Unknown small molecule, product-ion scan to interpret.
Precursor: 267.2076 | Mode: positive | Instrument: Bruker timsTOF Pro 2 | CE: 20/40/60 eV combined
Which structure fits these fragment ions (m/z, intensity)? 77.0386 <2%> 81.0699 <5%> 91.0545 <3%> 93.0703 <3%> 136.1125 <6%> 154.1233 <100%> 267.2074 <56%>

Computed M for [M+H]+: 267.2076 - 1.0073 = 266.2003
5 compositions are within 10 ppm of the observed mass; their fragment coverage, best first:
C15H26N2O2 +3.4 ppm, 100%
C8H23FN8O +9.2 ppm, 89%
C8H26N8S +0.8 ppm, 0%
Scoring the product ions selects C15H26N2O2 (mass error +3.4 ppm, RDBE 4).
Main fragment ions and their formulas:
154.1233 C9H16NO+, loss of C6H11NO
136.1125 C9H14N+, loss of C6H13NO2
81.0699 C6H9+, loss of C9H18N2O2
Give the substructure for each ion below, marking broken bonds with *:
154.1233 *C(C)N1CC2CCC(O)C2C1
136.1125 *C1CCC2CN(C(*)C)CC12
Assigned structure CC(C(=O)NC1CCCC1)N1CC2CCC(O)C2C1; molecular formula C15H26N2O2.
